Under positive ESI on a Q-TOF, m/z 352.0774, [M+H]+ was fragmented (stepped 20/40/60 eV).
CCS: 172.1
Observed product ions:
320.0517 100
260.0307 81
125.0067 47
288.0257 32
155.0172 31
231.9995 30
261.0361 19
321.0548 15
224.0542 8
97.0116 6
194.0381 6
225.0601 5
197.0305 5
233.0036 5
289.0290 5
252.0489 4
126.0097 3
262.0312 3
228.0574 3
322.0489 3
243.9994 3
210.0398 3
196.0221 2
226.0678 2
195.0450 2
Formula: C17H18ClNO3S
Smiles: COCc1ccsc1C(=O)N1CCCc2c(Cl)ccc(OC)c21
